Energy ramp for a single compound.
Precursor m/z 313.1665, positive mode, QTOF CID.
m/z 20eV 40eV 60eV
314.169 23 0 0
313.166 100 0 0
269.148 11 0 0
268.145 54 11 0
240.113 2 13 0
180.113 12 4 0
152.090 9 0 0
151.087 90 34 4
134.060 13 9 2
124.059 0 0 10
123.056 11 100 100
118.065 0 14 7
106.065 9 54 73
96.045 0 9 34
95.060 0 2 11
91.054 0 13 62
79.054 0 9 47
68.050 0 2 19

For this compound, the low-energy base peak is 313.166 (C17H21N4O2+) and the high-energy base peak is 123.056 (C6H7N2O+).
Question: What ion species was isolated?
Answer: [M+H]+
Question: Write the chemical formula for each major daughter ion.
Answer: 268.145 C16H18N3O+; 240.113 C14H14N3O+; 180.113 C9H14N3O+; 151.087 C8H11N2O+; 134.060 C8H8NO+; 123.056 C6H7N2O+; 118.065 C8H8N+; 106.065 C7H8N+
Question: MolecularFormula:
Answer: C17H20N4O2
Question: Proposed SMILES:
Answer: CCOc1ncnc2c1CN(C(C(N)=O)c1ccccc1)CC2
